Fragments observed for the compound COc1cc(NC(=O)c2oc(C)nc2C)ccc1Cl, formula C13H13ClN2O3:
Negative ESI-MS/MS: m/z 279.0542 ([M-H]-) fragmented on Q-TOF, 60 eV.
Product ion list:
strong (>30%): 96.046 167.986
medium (5-30%): 151.989 159.036 194.000 204.984 204.990
weak (<5%): 139.992 172.063 178.990 179.987 199.052 206.998 207.032 264.026
